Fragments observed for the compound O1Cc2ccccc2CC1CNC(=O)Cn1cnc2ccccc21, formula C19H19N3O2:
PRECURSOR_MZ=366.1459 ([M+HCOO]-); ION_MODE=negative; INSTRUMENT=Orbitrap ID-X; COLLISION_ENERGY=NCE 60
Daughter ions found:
Ion m/z	RelativeIntensity
41.9981	19
44.9977	100
92.0499	3
117.0453	54
129.0452	3
131.0609	33
147.0556	5
157.0398	3
198.0663	5
